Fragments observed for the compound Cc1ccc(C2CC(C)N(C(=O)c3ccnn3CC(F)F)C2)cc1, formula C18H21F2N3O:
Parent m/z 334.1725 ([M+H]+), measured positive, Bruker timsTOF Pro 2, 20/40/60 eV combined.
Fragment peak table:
MEDIUM (5-30%): 105.070 [C8H9+] 129.070 [C10H9+] 131.086 [C10H11+] 139.031 [C6H4FN2O+] 142.067 159.117 [C12H15+] 314.167 [C18H21FN3O+] | TALL (30-100%): 334.173 [C18H22F2N3O+]
Ion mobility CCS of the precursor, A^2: 184.2
